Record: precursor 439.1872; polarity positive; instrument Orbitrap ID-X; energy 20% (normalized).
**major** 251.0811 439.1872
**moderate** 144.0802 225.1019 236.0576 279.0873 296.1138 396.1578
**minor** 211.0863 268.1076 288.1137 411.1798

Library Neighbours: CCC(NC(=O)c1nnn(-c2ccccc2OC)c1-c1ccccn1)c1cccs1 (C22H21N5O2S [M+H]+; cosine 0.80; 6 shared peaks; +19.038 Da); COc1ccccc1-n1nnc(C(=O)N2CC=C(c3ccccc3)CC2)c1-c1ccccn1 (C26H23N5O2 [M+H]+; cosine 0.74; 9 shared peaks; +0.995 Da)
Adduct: [M+H]+
Formula: C25H22N6O2
Fragments: 296.1138 C15H14N5O2+; 279.0873 C15H11N4O2+; 144.0802 C10H10N+
Smiles: COc1ccccc1-n1nnc(C(=O)NCCc2c[nH]c3ccccc23)c1-c1ccccn1
